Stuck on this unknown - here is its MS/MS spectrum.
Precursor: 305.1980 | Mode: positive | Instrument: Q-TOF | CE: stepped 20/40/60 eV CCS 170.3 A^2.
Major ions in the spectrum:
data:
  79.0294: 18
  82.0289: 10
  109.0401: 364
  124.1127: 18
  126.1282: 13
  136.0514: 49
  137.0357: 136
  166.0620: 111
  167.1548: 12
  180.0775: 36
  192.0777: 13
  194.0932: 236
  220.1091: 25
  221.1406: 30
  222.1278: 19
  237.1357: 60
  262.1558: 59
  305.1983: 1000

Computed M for [M+H]+: 305.1980 - 1.0073 = 304.1907
Accurate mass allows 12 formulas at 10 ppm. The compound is C16H24N4O2 (+2.6 ppm, 7 rings plus double bonds).
Breaking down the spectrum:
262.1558 C14H20N3O2+, loss of C2H5N
237.1357 C11H17N4O2+, loss of C5H8
194.0932 C9H12N3O2+, loss of C7H13N
180.0775 C8H10N3O2+, loss of C8H15N
166.0620 C7H8N3O2+, loss of C9H17N
137.0357 C6H5N2O2+, loss of C10H20N2
136.0514 C6H6N3O+, loss of C10H19NO
109.0401 C5H5N2O+, loss of C11H20N2O
Substructure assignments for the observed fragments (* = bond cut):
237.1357 *N1CCCN(C(=O)c2cncc(OC)n2)CC1
137.0357 *C(=O)c1cncc(OC)n1
109.0401 *c1cncc(OC)n1
The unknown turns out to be 1-(cyclobutylmethyl)-4-(6-methoxypyrazine-2-carbonyl)-1,4-diazepane; its formula is C16H24N4O2 and its SMILES is COc1cncc(C(=O)N2CCCN(CC3CCC3)CC2)n1.
